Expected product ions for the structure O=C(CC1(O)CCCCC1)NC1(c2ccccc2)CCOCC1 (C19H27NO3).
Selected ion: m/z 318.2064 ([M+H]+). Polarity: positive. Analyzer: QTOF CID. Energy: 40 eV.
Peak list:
30-100%: 81.0703 91.0549 95.0860 105.0709 131.0865 140.1076 143.0855
5-30%: 77.0398 79.0544 97.1004 98.0963 103.0547 117.0705 123.0815 128.0633 144.0447 161.0943
0-5%: 115.0546 185.1073 186.0905
Collision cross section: 176.2
